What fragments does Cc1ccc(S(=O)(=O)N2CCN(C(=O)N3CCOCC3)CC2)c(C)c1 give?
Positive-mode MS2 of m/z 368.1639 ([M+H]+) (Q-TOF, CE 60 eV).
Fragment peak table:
68.0497:6[C4H6N+] 70.0286:96[C3H4NO+] 77.0383:26[C6H5+] 79.0541:28 88.0751:4[C4H10NO+] 103.0545:23[C8H7+] 105.0699:100[C8H9+] 114.0546:50[C5H8NO2+]
